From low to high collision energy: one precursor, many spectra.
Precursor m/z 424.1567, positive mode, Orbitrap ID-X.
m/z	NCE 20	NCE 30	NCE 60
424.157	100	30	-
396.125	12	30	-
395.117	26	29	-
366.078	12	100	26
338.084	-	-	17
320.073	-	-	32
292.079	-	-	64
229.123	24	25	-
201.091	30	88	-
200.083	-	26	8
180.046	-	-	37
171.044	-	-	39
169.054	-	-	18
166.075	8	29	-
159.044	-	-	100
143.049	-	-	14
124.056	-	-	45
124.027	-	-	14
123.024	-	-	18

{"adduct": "[M+H]+", "fragments": "396.125 C22H19FNO5+; 395.117 C22H18FNO5+; 366.078 C20H13FNO5+; 338.084 C19H13FNO4+; 320.073 C19H11FNO3+; 229.123 C15H17O2+; 201.091 C13H13O2+; 200.083 C13H12O2+", "formula": "C24H22FNO5", "smiles": "CCOc1c2c(c(OCC)c3ccccc13)C(=O)N(c1ccc(CC(=O)O)c(F)c1)C2"}
